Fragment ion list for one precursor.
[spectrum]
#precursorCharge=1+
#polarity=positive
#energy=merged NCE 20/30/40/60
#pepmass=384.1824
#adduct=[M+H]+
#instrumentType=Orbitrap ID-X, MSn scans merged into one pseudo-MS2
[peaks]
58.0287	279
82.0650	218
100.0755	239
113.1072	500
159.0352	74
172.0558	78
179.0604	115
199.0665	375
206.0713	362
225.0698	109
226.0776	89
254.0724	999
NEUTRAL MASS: 383.1758
FORMULA: C20H22FN5O2
SMILES: CNC(=O)CCCN(C)C(=O)c1cnn(-c2ccccc2F)c1-n1cccc1
